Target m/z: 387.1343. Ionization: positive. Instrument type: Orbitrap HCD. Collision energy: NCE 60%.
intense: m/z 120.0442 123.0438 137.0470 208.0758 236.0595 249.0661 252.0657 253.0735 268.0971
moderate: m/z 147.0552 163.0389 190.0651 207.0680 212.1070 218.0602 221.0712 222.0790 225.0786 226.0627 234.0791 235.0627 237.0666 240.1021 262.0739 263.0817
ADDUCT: [M+H]+
FORMULA: C23H18N2O4
NAME: (E)-2-(3,4-Dihydroxystyryl)-3-(2-methoxyphenyl)quinazolin-4(3H)-one
SMILES: COc1ccccc1-n1c(C=Cc2ccc(O)c(O)c2)nc2ccccc2c1=O
